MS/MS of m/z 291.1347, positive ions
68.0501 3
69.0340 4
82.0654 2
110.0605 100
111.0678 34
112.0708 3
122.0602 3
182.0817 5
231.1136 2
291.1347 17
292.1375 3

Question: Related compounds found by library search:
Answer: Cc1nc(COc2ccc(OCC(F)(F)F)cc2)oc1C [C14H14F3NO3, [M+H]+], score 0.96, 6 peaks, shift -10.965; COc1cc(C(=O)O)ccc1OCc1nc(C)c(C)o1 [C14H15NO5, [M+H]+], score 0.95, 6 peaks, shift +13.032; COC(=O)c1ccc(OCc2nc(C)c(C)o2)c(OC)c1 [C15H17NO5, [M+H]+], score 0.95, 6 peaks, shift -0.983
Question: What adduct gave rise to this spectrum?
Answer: [M+H]+
Question: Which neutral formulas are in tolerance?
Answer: C10H21F3N2O2S (-0.6 ppm), C15H18N2O4 (+2.6 ppm), C13H20F2N2OS (+3.4 ppm), C15H18F4O (-6.7 ppm), C8H15FN8O3 (+8.0 ppm); 29 CHNOPSFCl formulas within 10 ppm
Question: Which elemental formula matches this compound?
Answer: C15H18N2O4
Question: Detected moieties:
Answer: amide; methoxy; benzene ring
Question: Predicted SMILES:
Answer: c1(OCc2nc(C)c(C)o2)ccc(NC(=O)COC)cc1
Question: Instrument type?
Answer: Bruker timsTOF Pro 2
Question: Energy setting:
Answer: 20/40/60 eV combined
Question: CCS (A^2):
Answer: 172.1
